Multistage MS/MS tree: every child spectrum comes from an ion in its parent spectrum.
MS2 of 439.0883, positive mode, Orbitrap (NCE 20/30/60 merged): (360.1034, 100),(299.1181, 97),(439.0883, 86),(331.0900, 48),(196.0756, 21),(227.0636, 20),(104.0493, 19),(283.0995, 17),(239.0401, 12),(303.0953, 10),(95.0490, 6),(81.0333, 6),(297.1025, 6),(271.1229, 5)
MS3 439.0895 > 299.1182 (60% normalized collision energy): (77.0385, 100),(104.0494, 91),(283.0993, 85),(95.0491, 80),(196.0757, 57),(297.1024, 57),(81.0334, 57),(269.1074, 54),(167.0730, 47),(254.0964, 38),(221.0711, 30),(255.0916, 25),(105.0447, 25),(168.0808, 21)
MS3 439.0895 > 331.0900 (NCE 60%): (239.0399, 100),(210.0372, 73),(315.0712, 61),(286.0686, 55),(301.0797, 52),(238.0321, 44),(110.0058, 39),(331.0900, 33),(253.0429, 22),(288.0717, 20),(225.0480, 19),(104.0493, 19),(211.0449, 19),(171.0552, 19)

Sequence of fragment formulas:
C21H19N4O3S2+ -(CH4N2O2S)-> C20H15N2OS+
Adduct	[M+H]+
Formula	C21H18N4O3S2
Smiles	CS(=O)(=O)N1N=C(c2ccco2)CC1c1cn(-c2ccccc2)nc1-c1cccs1
